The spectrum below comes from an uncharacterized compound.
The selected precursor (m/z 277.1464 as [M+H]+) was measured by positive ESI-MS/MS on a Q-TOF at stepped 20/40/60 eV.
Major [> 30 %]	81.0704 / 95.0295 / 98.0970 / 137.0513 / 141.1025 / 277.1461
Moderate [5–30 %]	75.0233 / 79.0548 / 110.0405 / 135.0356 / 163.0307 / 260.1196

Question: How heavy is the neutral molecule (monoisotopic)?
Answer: 276.1386
Question: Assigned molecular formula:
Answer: C14H17FN4O
Question: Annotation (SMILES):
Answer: NC1CCC(CNc2nc(-c3ccc(F)cc3)no2)C1
